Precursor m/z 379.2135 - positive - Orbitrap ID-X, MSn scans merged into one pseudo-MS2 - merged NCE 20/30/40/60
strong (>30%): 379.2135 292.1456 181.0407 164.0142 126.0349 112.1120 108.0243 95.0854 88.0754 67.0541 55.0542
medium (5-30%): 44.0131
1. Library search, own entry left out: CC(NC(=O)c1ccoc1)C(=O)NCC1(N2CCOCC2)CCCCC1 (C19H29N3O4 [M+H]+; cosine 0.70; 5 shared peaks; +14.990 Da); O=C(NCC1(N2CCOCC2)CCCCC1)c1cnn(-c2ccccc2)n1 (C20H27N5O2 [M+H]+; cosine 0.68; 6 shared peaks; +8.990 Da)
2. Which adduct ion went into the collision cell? [M+H]+
3. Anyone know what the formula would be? C19H27FN4O3
4. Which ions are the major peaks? 292.1456 C15H19FN3O2+; 181.0407 C8H6FN2O2+; 164.0142 C8H3FNO2+; 112.1120 C7H14N+; 108.0243 C6H3FN+; 95.0854 C7H11+; 88.0754 C4H10NO+; 55.0542 C4H7+
5. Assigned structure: NC(=O)c1ccc(F)c(NC(=O)NCC2(N3CCOCC3)CCCCC2)c1
